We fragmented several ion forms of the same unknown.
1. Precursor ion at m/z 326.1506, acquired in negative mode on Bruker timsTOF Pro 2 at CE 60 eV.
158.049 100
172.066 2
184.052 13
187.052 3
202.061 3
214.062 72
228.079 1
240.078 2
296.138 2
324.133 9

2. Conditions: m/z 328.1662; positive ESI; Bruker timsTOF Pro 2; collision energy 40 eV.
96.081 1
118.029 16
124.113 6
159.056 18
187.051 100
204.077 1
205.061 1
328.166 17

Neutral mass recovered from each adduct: 327.1579 from 326.1506 as [M-H]-; 327.1589 from 328.1662 as [M+H]+.
Which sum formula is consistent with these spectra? C18H21N3O3
Main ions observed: from the [M+H]+ precursor, 187.051 C10H7N2O2+, 159.056 C9H7N2O+, 124.113 C8H14N+
What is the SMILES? Cc1nc2cc(C(=O)N3CCCCC34CCOC4)ccc2c(=O)[nH]1
